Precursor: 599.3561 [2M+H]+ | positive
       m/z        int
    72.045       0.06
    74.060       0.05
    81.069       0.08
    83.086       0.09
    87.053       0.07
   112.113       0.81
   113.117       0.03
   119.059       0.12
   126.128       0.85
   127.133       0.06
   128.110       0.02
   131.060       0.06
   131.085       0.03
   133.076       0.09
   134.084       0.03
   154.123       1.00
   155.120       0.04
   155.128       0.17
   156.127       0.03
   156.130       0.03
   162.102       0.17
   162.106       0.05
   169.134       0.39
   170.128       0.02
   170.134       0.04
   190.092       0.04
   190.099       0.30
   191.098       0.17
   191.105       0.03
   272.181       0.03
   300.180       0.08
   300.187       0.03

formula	C16H21N5O
smiles	CN(C(=O)Cn1nnc(-c2ccccc2)n1)C1CCCCC1
instrument	Bruker timsTOF Pro 2
collision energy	60 eV
ccs	249.2
